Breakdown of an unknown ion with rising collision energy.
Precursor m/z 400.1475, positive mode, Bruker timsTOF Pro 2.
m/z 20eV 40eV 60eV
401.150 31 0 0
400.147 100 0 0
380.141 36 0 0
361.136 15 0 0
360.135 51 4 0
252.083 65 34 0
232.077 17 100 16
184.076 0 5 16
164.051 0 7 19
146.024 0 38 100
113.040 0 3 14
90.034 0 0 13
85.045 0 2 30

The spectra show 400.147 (C21H20F2N3O3+) as the strongest signal at low energy, with 146.024 (C8H4NO2+) taking its place at high energy.
Adduct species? [M+H]+
Annotate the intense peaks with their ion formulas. 380.141 C21H19FN3O3+, 360.135 C21H18N3O3+, 252.083 C13H12F2NO2+, 232.077 C13H11FNO2+, 184.076 C12H10NO+, 146.024 C8H4NO2+, 113.040 C6H6FO+, 90.034 C6H4N+
Identify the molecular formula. C21H19F2N3O3
Identified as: 1-(1,1-difluoroethyl)-N-[4-(3-oxo-1,2,3,4-tetrahydroquinoxaline-1-carbonyl)phenyl]cyclopropane-1-carboxamide
What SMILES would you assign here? CC(F)(F)C1(C(=O)Nc2ccc(C(=O)N3CC(=O)Nc4ccccc43)cc2)CC1
